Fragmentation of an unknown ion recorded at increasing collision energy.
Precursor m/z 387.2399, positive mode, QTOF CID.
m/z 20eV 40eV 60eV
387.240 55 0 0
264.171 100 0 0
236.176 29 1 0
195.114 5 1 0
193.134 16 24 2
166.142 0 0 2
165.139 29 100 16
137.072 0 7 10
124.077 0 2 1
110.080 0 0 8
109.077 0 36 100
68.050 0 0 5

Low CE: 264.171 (C14H22N3O2+) most intense. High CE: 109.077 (C6H9N2+) most intense.
{"adduct": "[M+H]+", "formula": "C21H30N4O3", "smiles": "COc1ccc(NC(=O)CN(C)C(=O)Cc2c(C)nn(CC(C)C)c2C)cc1"}
